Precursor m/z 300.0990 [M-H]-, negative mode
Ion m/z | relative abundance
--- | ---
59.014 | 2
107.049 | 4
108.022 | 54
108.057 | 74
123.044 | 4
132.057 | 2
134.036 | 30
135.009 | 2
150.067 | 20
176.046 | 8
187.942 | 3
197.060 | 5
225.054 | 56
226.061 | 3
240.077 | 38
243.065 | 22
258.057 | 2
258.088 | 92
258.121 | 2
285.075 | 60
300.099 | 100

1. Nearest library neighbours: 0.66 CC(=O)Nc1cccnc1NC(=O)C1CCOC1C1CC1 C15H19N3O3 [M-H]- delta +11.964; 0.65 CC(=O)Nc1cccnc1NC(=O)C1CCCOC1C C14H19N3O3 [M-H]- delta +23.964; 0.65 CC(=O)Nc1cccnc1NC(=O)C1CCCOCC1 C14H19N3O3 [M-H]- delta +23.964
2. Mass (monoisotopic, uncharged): 301.1063
3. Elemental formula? C15H15N3O4
4. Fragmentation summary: 285.075 C14H11N3O4-; 258.088 C13H12N3O3-; 240.077 C13H10N3O2-; 123.044 C7H7O2-
5. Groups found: amide, methoxy, benzene ring, pyridine
6. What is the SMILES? COc1ccc(Oc2ncccc2NC(C)=O)c(C(N)=O)c1
7. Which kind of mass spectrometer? Orbitrap ID-X
8. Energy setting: stepped or merged NCE 20/30/60
